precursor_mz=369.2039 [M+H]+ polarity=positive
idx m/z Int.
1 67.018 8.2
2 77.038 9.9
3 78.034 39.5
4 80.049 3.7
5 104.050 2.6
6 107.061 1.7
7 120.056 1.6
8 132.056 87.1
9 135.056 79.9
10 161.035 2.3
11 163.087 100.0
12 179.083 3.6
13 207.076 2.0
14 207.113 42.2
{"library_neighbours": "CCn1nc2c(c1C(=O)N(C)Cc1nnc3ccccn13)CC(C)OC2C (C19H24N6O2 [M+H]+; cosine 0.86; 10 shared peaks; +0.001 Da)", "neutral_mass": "368.1961", "formula": "C19H24N6O2", "precursor_ion": "C19H25N6O2+", "fragments": "207.113 C11H15N2O2+; 179.083 C9H11N2O2+; 163.087 C9H11N2O+; 135.056 C7H7N2O+; 132.056 C7H6N3+; 78.034 C5H4N+", "smiles": "CCn1nc(C(=O)N(C)Cc2nnc3ccccn23)c2c1C(C)OC(C)C2", "instrument": "Bruker timsTOF Pro 2", "collision_energy": "60 eV", "ccs": "195.1"}
